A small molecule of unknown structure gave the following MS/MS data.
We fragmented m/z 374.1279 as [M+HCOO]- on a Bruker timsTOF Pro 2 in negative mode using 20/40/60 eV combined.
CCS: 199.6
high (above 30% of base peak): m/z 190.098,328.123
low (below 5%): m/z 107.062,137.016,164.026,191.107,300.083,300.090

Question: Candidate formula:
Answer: C18H20ClN3O
Question: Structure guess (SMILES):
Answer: c1cc(C2CC2NC(=O)c2cn(C)nc2C2CCC2)ccc1Cl
Question: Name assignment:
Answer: N-[(1R,2S)-2-(4-chlorophenyl)cyclopropyl]-3-cyclobutyl-1-methyl-1H-pyrazole-4-carboxamide
